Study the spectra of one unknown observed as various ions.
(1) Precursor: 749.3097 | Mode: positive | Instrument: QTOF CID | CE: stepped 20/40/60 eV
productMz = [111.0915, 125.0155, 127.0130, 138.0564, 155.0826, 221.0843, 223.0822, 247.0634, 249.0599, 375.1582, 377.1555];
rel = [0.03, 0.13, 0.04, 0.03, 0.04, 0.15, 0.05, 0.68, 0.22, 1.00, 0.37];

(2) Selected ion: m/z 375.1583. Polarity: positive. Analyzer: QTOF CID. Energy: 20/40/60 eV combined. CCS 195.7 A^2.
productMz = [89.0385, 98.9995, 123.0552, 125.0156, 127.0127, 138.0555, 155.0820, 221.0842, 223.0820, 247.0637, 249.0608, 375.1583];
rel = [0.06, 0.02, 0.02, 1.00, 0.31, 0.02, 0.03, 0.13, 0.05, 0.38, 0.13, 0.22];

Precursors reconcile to 374.1512 from 749.3097 as [2M+H]+, 374.1510 from 375.1583 as [M+H]+.
FORMULA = C19H23ClN4O2
FRAGMENTS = from the [M+H]+ precursor, 247.0637 C13H12ClN2O+, 221.0842 C12H14ClN2+, 125.0156 C7H6Cl+, 89.0385 C7H5+
NAME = rac-N-[(1R,3S)-3-carbamoylcyclopentyl]-1-[(4-chlorophenyl)methyl]-3,5-dimethyl-1H-pyrazole-4-carboxamide
SMILES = Cc1nn(Cc2ccc(Cl)cc2)c(C)c1C(=O)NC1CCC(C(N)=O)C1
